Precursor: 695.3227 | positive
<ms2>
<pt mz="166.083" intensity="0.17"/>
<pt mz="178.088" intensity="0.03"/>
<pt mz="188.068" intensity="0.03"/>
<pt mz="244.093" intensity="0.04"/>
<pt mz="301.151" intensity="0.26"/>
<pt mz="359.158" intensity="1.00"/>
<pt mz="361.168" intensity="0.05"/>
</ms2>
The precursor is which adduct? [2M+Na]+. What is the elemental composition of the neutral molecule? C17H24N2O5. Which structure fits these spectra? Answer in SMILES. CCCN(CC(=O)O)C1CCN(c2cc(OC)cc(OC)c2)C1=O. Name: 2-{[1-(3,5-dimethoxyphenyl)-2-oxopyrrolidin-3-yl](propyl)amino}acetic acid. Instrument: Bruker timsTOF Pro 2. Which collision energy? 60 eV. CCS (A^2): 251.2.
